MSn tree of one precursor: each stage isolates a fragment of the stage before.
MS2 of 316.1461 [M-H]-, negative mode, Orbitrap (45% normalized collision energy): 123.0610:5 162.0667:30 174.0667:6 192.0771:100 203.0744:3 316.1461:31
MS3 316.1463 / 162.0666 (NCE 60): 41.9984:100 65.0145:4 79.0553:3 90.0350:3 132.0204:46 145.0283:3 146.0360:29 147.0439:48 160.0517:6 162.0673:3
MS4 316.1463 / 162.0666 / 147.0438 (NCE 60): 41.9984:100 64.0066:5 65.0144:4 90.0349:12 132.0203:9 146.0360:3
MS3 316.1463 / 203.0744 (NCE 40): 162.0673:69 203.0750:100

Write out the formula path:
C17H19FN3O2-, minus C9H11FO gives C8H8N3O-, minus CH3 gives C7H5N3O-
Elemental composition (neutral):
C17H20FN3O2
Give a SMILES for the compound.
Cc1cc(C(=O)Nc2cc(C3CCOCC3)[nH]n2)cc(C)c1F
